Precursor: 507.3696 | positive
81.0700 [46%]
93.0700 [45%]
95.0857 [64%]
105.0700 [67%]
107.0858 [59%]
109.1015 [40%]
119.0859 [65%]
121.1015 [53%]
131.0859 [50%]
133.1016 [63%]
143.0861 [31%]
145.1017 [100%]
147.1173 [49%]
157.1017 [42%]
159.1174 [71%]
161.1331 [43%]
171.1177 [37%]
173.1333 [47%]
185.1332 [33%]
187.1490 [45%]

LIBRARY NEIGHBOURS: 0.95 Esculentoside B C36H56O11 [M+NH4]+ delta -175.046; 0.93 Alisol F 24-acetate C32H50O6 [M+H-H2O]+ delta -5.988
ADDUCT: [M+H]+
NEUTRAL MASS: 506.3607
CANDIDATE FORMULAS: C26H46F4N4O (+3.1 ppm), C30H50O6 (+3.1 ppm), C25H51ClN4O4 (+4.8 ppm); 28 CHNOPSFCl formulas within 5 ppm
FORMULA: C30H50O6
PRECURSOR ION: C30H51O6+
FRAGMENTS: 159.1174 C12H15+, 145.1017 C11H13+, 119.0859 C9H11+, 105.0700 C8H9+, 95.0857 C7H11+
NP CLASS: Terpenoids > Triterpenoids
SMILES: CC1(C)CC2C3=CCC4C5(C)CCC(O)C(C)(CO)C5CCC4(C)C3(C)CC(O)C2(CO)C(O)C1O
INSTRUMENT: Orbitrap ID-X
COLLISION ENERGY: NCE 60%
